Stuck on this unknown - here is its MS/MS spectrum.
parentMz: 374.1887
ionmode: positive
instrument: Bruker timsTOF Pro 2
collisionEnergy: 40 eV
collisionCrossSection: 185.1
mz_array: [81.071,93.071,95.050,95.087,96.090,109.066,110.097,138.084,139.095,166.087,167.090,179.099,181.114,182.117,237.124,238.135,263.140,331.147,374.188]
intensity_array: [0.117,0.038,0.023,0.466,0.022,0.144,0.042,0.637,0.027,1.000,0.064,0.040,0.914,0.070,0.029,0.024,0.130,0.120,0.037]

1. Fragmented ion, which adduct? [M+H]+
2. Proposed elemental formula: C20H24FN3O3
3. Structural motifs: amide, imide, aniline nitrogen, benzene ring, piperazine, aryl fluoride
4. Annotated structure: O=C(CN1C(=O)CC2(CCCC2)C1=O)N1CCN(c2ccccc2F)CC1
